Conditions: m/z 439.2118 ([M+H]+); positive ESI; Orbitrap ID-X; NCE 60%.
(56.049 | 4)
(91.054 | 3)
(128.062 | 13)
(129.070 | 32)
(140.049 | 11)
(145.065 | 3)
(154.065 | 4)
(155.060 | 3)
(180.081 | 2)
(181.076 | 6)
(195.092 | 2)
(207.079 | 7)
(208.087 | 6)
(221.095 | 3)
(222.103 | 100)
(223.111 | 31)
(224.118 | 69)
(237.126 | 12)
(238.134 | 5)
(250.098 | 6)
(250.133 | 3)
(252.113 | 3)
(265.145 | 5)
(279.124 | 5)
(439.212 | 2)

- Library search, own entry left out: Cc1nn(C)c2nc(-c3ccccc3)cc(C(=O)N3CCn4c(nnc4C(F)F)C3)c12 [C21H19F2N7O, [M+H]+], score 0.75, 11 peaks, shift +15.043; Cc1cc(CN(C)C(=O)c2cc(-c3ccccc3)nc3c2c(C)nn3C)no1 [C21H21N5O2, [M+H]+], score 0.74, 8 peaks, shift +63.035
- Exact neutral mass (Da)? 438.2056
- Formula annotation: C27H26N4O2
- Label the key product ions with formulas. 250.098 C15H12N3O+, 224.118 C14H14N3+, 222.103 C14H12N3+, 208.087 C13H10N3+, 207.079 C13H9N3+, 140.049 C10H6N+, 129.070 C10H9+, 128.062 C10H8+
- Translate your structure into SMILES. Cc1nn(C)c2nc(-c3ccccc3)cc(C(=O)N3CCOC4(CCc5ccccc54)C3)c12
